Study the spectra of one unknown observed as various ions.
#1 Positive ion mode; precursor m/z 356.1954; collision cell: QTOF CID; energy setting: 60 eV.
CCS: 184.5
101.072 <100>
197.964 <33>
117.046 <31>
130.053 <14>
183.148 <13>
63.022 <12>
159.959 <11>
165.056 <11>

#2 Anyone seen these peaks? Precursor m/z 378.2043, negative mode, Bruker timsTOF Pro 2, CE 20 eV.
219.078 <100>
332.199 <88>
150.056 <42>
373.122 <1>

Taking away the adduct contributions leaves 333.2062 from 356.1954 as [M+Na]+, 333.2061 from 378.2043 as [M+HCOO]-.
{"formula": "C18H27N3O3", "fragments": "from the [M+HCOO]- precursor, 332.199 C18H26N3O3-, 219.078 C11H11N2O3-, 150.056 C8H8NO2-", "smiles": "CC(=O)Nc1cccc(OCCNC(=O)N(C)C2CCCCC2)c1"}
